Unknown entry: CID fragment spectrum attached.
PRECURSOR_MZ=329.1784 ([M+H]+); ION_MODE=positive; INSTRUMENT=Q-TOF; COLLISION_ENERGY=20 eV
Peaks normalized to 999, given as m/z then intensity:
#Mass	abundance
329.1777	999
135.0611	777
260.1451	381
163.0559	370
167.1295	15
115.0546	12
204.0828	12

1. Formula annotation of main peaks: 260.1451 C16H19FNO+; 163.0559 C10H8FO+; 135.0611 C9H8F+
2. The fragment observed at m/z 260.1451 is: C16H19FNO+
3. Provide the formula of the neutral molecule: C18H21FN4O
4. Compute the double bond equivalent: 10
5. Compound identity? 1-[1-(4-fluorophenyl)cyclopropanecarbonyl]-3-[(1H-1,2,4-triazol-1-yl)methyl]piperidine
6. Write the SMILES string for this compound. O=C(N1CCCC(Cn2cncn2)C1)C1(c2ccc(F)cc2)CC1
